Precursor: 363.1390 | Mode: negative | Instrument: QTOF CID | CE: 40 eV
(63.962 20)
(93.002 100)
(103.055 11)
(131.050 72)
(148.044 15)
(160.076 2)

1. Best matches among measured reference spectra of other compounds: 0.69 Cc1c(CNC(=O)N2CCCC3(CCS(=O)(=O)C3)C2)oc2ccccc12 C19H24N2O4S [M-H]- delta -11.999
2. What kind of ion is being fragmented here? [M-H]-
3. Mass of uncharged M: 364.1457
4. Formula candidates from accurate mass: C16H18F2N6O2 (+1.0 ppm), C18H24N2O4S (+1.6 ppm), C16H21FN6OS (-5.2 ppm), C14H25F4O4P (+9.9 ppm); 91 CHNOPSFCl formulas within 10 ppm
5. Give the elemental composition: C18H24N2O4S
6. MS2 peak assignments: 131.050 C9H7O-, 93.002 C2H5O2S-, 63.962 O2S-
7. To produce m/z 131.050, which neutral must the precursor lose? C9H16N2O3S
8. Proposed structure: CCS(=O)(=O)C1CCN(C(=O)NCc2oc3ccccc3c2C)CC1
